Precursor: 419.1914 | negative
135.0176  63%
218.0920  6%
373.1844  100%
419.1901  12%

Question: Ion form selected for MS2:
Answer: [M+HCOO]-
Question: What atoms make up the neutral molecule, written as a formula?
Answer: C17H25F3N4O2
Question: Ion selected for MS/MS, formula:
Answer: C18H26F3N4O4-
Question: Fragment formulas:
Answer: 373.1844 C17H24F3N4O2-; 218.0920 C9H11F3N3-; 135.0176 C4H2F3N2-
Question: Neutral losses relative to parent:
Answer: CH2O2 (formic acid from the adduct) to 373.1844
Question: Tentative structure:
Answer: CC1(C)CC(NC(=O)N2CCC(n3ccc(C(F)(F)F)n3)CC2)CCO1
Question: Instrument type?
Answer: Bruker timsTOF Pro 2
Question: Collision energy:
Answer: 20/40/60 eV combined
Question: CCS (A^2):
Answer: 201.6
